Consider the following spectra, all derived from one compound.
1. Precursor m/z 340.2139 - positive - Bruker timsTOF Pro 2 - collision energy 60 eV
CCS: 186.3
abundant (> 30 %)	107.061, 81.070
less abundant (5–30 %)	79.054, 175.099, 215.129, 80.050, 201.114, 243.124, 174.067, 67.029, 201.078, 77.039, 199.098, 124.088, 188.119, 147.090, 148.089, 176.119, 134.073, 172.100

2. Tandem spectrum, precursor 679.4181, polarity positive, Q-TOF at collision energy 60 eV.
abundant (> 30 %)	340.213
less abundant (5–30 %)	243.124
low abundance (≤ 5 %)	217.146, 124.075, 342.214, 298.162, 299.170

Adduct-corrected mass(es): 339.2066 from 340.2139 as [M+H]+; 339.2054 from 679.4181 as [2M+H]+.
formula	C19H25N5O
fragments	from the [M+H]+ precursor, 215.129 C12H15N4+; 175.099 C9H11N4+; 107.061 C6H7N2+; 81.070 C6H9+; 79.054 C6H7+
smiles	Cc1cc(C)nc(-n2cc(C(=O)N3CC4CCC3C4)c(C(C)C)n2)n1
